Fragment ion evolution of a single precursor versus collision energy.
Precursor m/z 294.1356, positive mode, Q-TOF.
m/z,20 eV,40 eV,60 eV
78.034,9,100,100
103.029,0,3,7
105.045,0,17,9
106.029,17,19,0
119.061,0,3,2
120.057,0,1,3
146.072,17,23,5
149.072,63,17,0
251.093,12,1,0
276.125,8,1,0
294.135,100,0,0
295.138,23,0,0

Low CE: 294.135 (C16H16N5O+) most intense. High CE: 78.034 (C5H4N+) most intense.
ADDUCT: [M+H]+
FORMULA: C16H15N5O
SMILES: N#Cc1ccnc(N2CCN(C(=O)c3ccccn3)CC2)c1
NAME: 2-[4-(pyridine-2-carbonyl)piperazin-1-yl]pyridine-4-carbonitrile
